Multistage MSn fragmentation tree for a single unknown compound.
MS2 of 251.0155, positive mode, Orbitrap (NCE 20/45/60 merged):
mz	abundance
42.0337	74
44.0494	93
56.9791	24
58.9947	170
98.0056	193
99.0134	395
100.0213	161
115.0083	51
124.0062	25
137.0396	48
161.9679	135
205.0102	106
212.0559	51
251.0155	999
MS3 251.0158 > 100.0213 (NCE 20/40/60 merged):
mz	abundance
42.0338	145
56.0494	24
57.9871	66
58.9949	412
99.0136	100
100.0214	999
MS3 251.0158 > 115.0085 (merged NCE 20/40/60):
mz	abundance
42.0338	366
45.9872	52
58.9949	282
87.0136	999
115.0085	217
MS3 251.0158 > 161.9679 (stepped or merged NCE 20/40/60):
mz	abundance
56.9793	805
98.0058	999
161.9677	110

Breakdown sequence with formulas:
C7H11N2O4S2+ -(C3H5NO4S)-> C4H6NS+
C7H11N2O4S2+ -(C3H7NO2)-> C4H4NO2S2+
1. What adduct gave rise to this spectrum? [M+H]+
2. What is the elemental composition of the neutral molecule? C7H10N2O4S2
3. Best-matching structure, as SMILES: Cc1ncc(S(=O)(=O)N(C)CC(=O)O)s1
